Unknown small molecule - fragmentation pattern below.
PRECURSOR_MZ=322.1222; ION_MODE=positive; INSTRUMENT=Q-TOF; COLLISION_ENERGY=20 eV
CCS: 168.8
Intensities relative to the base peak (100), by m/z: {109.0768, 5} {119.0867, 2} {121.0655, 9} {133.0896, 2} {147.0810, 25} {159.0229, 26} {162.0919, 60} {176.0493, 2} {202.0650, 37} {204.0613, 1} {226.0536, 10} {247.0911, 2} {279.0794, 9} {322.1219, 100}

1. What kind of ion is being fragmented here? [M+H]+
2. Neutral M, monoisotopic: 321.1147
3. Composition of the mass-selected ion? C15H20N3O3S+
4. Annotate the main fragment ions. 226.0536 C10H12NO3S+; 162.0919 C10H12NO+; 147.0810 C10H11O+
5. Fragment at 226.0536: C10H12NO3S+
6. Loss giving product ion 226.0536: C5H8N2
7. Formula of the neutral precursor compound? C15H19N3O3S
8. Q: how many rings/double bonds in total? 8
9. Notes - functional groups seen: sulfonamide; benzene ring; pyrazole
10. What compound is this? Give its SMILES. CCn1cc(S(=O)(=O)N2CCOc3ccc(C)cc3C2)cn1
